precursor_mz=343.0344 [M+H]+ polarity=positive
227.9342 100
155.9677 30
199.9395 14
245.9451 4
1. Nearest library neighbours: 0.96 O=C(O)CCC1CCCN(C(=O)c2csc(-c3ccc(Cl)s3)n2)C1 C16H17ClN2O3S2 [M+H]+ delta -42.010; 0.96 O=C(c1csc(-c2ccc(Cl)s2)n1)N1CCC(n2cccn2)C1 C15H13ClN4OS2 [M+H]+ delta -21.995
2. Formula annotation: C14H15ClN2O2S2
3. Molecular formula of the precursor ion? C14H16ClN2O2S2+
4. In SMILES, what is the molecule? C(=O)(c1csc(-c2ccc(Cl)s2)n1)N1CCC(OC)CC1
5. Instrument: Bruker timsTOF Pro 2
6. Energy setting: 40 eV
7. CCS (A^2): 177.0
